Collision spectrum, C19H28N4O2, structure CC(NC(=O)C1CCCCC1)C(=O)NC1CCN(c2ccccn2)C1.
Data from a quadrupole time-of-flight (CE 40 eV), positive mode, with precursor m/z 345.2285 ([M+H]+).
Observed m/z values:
- > 30 %: 235.156, 164.119, 147.092, 83.086
- 5–30 %: 192.114, 174.103, 154.123, 119.061, 111.081, 107.061
- ≤ 5 %: 345.229, 190.135, 145.077, 136.087
Ion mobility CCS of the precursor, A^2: 184.2
